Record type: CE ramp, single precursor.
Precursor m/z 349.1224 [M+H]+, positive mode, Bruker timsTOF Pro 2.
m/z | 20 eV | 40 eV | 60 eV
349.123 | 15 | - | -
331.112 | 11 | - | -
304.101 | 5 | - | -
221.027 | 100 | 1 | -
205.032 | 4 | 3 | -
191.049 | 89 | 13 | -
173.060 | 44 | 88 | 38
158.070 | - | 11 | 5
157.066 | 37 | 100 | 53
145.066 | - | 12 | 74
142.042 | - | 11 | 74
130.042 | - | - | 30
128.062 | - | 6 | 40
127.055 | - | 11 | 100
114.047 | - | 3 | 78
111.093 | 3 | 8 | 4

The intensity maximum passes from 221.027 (C11H9O3S+) at low energy to 127.055 (C10H7+) at high energy.
formula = C17H20N2O4S
smiles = COc1ccc(S(=O)(=O)NC2CCCCNC2=O)c2ccccc12
name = 4-methoxy-N-(2-oxoazepan-3-yl)naphthalene-1-sulfonamide
